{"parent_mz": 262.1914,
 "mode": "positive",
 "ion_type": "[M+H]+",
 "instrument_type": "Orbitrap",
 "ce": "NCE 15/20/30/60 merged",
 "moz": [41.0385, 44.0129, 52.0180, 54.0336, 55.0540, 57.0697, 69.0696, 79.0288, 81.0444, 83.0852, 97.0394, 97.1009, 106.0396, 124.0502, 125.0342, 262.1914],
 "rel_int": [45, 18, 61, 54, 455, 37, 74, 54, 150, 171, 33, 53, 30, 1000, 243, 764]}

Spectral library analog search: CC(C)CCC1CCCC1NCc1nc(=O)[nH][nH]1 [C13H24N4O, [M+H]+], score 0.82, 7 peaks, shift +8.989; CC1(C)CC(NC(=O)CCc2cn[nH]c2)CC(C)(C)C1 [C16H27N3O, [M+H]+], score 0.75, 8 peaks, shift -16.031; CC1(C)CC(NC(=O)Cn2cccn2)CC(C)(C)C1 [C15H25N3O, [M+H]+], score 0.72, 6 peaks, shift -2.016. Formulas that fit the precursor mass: C15H23N3O (0.0 ppm), C12H24FN3O2 (-4.3 ppm). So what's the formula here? C15H23N3O. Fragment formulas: 124.0502 C5H6N3O+, 83.0852 C6H11+, 81.0444 C4H5N2+, 69.0696 C5H9+, 55.0540 C4H7+. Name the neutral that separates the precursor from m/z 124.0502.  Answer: C10H18. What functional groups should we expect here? amide. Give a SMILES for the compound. CC(CCC1CCCCC1)NC(=O)c1cccnn1.
